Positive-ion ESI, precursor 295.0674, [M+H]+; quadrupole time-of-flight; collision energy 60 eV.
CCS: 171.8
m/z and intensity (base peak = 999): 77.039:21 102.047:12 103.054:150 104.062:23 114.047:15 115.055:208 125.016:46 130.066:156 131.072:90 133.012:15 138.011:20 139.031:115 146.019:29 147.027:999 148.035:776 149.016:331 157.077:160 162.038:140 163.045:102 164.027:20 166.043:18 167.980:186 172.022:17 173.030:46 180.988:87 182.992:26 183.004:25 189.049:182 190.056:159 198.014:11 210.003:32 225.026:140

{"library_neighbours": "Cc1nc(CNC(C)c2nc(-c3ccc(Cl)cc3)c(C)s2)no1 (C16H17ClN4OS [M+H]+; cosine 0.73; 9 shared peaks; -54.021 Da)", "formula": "C14H15ClN2OS", "fragments": "225.026 C10H10ClN2S+; 190.056 C10H10N2S+; 189.049 C10H9N2S+; 173.030 C10H7NS+; 125.016 C7H6Cl+", "rdbe": "8", "smiles": "Cc1sc(NC(=O)C(C)C)nc1-c1ccc(Cl)cc1"}
